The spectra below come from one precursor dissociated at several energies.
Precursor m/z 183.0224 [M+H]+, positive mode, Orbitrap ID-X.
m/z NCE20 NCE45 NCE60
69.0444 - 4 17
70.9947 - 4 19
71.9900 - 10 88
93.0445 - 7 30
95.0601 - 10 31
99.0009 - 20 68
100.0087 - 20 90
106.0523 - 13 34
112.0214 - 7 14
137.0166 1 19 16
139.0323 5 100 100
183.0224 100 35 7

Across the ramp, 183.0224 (C7H7N2O2S+) is the base peak at the low end and 139.0323 (C6H7N2S+) at the high end.
1. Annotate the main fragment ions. 139.0323 C6H7N2S+; 137.0166 C6H5N2S+
2. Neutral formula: C7H6N2O2S
3. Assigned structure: Cc1c(C(=O)O)sc2nccn12
4. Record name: 3-Methylimidazo[2,1-b]thiazole-2-carboxylic acid
